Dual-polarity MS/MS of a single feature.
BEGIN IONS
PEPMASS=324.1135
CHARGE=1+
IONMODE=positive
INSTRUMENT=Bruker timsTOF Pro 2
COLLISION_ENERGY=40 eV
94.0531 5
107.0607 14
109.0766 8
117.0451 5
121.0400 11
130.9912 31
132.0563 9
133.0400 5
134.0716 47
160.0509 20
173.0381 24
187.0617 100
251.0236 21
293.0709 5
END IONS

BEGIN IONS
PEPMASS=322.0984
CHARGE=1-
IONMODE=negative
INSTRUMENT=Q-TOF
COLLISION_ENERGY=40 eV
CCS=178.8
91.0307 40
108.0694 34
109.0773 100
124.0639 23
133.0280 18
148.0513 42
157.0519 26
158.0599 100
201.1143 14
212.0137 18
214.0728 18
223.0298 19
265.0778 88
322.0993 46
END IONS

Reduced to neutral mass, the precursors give 323.1062 from 324.1135 as [M+H]+, 323.1057 from 322.0984 as [M-H]-.
Question: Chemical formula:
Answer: C13H17N5O3S
Question: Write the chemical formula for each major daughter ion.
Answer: from the [M+H]+ precursor, 251.0236 C9H7N4O3S+; 173.0381 C6H9N2O2S+; 134.0716 C7H8N3+; 130.9912 C3H3N2O2S+; 107.0607 C6H7N2+
Question: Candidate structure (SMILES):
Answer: CNC(=O)c1cccnc1NS(=O)(=O)c1cn(C(C)C)cn1
Question: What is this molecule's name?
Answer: N-methyl-2-[1-(propan-2-yl)-1H-imidazole-4-sulfonamido]pyridine-3-carboxamide
